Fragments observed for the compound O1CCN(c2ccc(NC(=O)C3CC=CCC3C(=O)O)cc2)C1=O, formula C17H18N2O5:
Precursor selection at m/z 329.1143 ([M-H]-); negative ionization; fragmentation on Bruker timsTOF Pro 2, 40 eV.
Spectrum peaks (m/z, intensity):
(131.062, 100)
(177.067, 91)
(105.047, 62)
(107.051, 33)
(151.040, 28)
(285.124, 22)
(159.057, 14)
(149.035, 9)
(133.030, 8)
(79.056, 7)
(133.078, 3)
(134.048, 3)
Ion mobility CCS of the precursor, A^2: 184.9
